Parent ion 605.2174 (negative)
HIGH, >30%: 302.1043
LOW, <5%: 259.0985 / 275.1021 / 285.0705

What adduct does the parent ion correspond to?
[2M-H]-
Neutral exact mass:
303.1120
Molecular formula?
C17H13N5O
Identify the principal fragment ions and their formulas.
302.1043 C17H12N5O-
Note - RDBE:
14
Which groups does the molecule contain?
amide; benzene ring; indole
Structure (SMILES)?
O=C(Nc1cccc(-c2nnc[nH]2)c1)c1cccc2cc[nH]c12
Common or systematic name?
N-[3-(4H-1,2,4-triazol-3-yl)phenyl]-1H-indole-7-carboxamide
MS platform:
Bruker timsTOF Pro 2
CE:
stepped 20/40/60 eV
CCS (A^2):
241.1
